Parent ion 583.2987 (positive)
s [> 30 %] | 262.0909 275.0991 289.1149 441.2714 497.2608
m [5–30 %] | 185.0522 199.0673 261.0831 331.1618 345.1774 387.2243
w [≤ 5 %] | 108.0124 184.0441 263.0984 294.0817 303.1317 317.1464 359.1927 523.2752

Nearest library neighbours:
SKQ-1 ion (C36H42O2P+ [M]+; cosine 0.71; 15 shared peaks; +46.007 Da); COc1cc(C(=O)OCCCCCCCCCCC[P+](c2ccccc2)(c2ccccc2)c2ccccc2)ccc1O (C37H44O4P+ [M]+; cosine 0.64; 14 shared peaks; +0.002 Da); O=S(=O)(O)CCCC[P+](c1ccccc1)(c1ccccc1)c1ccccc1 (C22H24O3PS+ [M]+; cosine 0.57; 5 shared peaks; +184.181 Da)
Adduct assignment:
[M]+
MolecularFormula:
C37H44O4P+
Fragmentation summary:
497.2608 C33H38O2P+, 441.2714 C31H38P+, 387.2243 C27H32P+, 345.1774 C24H26P+, 289.1149 C20H18P+, 275.0991 C19H16P+, 262.0909 C18H15P+, 199.0673 C13H12P+
Translate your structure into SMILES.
COC1=C(OC)C(=O)C(CCCCCCCCCC[P+](c2ccccc2)(c2ccccc2)c2ccccc2)=C(C)C1=O
Compound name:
mitoquinone
Instrument:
Orbitrap ID-X
Collision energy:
NCE 60%
